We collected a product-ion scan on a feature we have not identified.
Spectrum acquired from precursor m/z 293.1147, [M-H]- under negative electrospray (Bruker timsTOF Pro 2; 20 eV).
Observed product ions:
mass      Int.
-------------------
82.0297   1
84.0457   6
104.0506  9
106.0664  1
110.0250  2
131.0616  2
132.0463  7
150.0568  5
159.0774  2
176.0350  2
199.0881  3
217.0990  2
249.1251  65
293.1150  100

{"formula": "C14H18N2O5", "smiles": "COC1COCC1NC(=O)NCc1ccc(C(=O)O)cc1"}
